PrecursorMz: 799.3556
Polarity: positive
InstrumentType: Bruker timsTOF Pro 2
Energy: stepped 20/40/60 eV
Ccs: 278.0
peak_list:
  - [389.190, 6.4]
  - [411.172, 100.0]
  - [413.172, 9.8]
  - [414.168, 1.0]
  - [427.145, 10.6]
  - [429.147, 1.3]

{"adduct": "[2M+Na]+", "formula": "C21H28N2O3S"}
